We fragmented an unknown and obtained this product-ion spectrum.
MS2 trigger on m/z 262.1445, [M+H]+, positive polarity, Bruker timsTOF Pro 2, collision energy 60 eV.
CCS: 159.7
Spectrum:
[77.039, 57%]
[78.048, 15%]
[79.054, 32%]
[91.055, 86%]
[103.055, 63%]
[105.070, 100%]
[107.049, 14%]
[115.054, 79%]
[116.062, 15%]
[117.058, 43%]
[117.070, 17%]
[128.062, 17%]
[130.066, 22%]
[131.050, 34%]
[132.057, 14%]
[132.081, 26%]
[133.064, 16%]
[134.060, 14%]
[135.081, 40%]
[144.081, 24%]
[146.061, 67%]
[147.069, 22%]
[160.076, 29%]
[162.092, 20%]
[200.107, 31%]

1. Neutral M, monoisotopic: 261.1365
2. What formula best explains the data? C15H19NO3
3. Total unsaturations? 7
4. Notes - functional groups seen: carboxylic acid, methoxy, tertiary amine, benzene ring
5. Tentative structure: COc1cccc2c1CCN(C(C(=O)O)C1CC1)C2
